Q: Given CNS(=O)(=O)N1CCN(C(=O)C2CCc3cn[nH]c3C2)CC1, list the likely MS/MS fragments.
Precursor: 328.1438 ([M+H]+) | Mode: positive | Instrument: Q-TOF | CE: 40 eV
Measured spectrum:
M/Z:
77.039; 87.092; 94.066; 121.077; 235.156
I(rel):
2; 24; 10; 100; 5
ann:
-; C4H11N2+; C6H8N+; C7H9N2+; C12H19N4O+
CCS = 165.3
